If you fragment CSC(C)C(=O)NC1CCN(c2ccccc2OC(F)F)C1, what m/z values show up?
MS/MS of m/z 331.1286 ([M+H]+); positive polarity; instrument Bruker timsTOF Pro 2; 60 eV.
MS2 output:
peak 75.027 100; peak 172.077 61; peak 133.053 38; peak 77.039 37; peak 132.045 34; peak 170.061 33; peak 144.081 30; peak 120.045 29; peak 115.055 25; peak 124.056 25; peak 95.030 23; peak 152.051 21; peak 117.071 21; peak 104.050 20; peak 122.041 20; peak 162.092 19; peak 160.076 19; peak 157.053 18; peak 143.074 17; peak 212.089 16
Collision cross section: 169.6
